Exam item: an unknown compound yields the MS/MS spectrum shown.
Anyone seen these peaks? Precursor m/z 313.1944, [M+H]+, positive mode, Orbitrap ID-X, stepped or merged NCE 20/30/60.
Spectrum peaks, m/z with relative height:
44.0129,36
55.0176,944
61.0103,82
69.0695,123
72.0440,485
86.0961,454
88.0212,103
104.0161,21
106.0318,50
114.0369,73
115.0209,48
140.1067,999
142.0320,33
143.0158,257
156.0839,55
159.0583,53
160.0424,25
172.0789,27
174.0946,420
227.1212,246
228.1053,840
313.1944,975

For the [M+H]+ case the neutral comes to 313.1944 - 1.0073 = 312.1871 Da.
A 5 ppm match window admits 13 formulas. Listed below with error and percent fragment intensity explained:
C16H28N2O2S -0.1 ppm, 100%
C11H23F3N6O -4.6 ppm, 57%
C9H25FN8OS +4.9 ppm, 79%
Top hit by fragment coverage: C16H28N2O2S [-0.1 ppm, RDBE 4]
Interpreting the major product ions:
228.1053 C11H18NO2S+, loss of C5H11N
140.1067 C8H14NO+, loss of C8H15NOS
86.0961 C5H12N+, loss of C11H17NO2S
72.0440 C3H6NO+, loss of C13H23NOS
55.0176 C3H3O+, loss of C13H26N2OS
Annotation: O=C(CCSCCC(=O)NC1CCCC1)NC1CCCC1, C16H28N2O2S
